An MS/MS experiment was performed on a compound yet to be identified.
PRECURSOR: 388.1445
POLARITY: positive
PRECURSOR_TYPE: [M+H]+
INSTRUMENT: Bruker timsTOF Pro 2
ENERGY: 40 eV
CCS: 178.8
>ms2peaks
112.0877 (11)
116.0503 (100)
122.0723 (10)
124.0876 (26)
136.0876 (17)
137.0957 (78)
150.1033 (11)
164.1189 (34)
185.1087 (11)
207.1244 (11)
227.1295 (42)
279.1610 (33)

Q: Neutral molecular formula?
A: C18H21N5O3S
Q: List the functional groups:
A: lactam, nitrile, sulfonamide, benzene ring, pyrazole
Q: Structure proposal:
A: c1(N2CCCC(NS(=O)(=O)Cc3cccc(C#N)c3)C2=O)cc(C)nn1C
